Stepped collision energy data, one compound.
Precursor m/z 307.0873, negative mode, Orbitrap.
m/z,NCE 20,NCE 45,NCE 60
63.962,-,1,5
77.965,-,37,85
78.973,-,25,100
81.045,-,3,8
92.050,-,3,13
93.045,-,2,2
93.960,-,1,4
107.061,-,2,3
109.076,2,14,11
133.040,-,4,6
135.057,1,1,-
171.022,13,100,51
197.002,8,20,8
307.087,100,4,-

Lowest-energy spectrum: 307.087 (C13H15N4O3S-) on top. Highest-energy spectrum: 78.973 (HNO2S-) on top.
What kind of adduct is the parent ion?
[M-H]-
Q: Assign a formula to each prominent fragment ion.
197.002 C7H5N2O3S-; 171.022 C6H7N2O2S-; 109.076 C6H9N2-; 92.050 C6H6N-; 78.973 HNO2S-; 77.965 NO2S-
Molecular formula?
C13H16N4O3S
Proposed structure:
O=S(N)(=O)c1ccc(NC(=O)c2cnn(CC)c2C)cc1
Which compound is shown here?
1-ethyl-5-methyl-N-(4-sulfamoylphenyl)-1H-pyrazole-4-carboxamide
